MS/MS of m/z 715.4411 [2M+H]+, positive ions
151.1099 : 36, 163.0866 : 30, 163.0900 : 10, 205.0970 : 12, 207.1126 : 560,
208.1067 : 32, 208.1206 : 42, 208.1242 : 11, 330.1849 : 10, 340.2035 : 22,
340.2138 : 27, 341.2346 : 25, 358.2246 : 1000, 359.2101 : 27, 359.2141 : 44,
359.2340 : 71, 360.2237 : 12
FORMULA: C19H27N5O2
FRAGMENTS: 358.2246 C19H28N5O2+; 208.1067 C10H14N3O2+; 207.1126 C11H15N2O2+; 163.0866 C9H11N2O+
GROUPS: amide, pyridine, pyrazole
SMILES: c12c(C(=O)NCc3ccnc(N(C)C)c3)nn(CC)c1C(C)OC(C)C2
INSTRUMENT: Bruker timsTOF Pro 2
COLLISION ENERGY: 60 eV
